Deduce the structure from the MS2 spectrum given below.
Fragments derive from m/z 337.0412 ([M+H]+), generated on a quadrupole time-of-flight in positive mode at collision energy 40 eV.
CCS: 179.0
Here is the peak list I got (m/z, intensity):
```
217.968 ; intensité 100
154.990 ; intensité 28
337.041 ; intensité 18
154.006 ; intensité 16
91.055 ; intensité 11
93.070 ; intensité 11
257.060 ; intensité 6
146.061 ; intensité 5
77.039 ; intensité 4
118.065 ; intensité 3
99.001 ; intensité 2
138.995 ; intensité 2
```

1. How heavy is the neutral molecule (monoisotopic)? 336.0335
2. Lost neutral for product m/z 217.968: C8H9N
3. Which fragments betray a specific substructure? 91.055 = benzyl/tropylium, 77.039 = phenyl
4. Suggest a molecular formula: C15H13ClN2O3S
5. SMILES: NS(=O)(=O)c1ccc(C(=O)N2Cc3ccccc3C2)c(Cl)c1
